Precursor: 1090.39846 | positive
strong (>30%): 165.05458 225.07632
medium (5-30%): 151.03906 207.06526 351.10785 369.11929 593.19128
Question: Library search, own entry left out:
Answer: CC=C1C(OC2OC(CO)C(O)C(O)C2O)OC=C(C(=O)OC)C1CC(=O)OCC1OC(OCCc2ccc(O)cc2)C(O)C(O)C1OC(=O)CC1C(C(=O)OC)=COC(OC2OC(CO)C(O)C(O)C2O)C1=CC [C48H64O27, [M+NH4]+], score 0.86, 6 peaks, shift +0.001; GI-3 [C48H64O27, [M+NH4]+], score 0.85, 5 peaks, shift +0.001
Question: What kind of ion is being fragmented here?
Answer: [M+NH4]+
Question: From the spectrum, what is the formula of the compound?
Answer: C48H64O27
Question: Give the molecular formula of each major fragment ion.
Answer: 369.11929 C17H21O9+, 351.10785 C17H19O8+, 165.05458 C9H9O3+
Question: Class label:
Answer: Lipids and lipid-like molecules / Saccharolipids
Question: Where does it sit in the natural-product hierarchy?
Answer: Terpenoids > Monoterpenoids > Secoiridoid monoterpenoids
Question: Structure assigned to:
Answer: Oleonuezhenide
Question: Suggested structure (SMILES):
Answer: CC=C1C(OC2OC(CO)C(O)C(O)C2O)OC=C(C(=O)OC)C1CC(=O)OCC1OC(OCCc2ccc(O)cc2)C(OC(=O)CC2C(C(=O)OC)=COC(OC3OC(CO)C(O)C(O)C3O)C2=CC)C(O)C1O
Question: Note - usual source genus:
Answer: Ligustrum
Question: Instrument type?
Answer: Orbitrap ID-X
Question: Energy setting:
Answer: 20% (normalized)
